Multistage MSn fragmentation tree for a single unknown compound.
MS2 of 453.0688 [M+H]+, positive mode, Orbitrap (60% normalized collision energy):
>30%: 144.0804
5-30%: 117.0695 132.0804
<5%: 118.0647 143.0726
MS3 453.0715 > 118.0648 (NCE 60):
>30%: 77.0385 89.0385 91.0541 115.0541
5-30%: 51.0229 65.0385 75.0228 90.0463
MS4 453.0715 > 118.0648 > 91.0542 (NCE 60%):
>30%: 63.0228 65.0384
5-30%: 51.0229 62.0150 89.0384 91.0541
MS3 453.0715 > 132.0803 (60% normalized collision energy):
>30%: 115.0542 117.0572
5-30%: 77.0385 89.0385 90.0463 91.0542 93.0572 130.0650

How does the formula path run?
C20H22ClN2O4S2+ -(C12H14ClNO4S2)-> C8H8N+ -(CHN)-> C7H7+
C20H22ClN2O4S2+ -(C11H12ClNO4S2)-> C9H10N+
FORMULA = C20H21ClN2O4S2
SMILES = O=S1(=O)CC(NCCc2c[nH]c3ccccc23)C(S(=O)(=O)c2ccc(Cl)cc2)C1
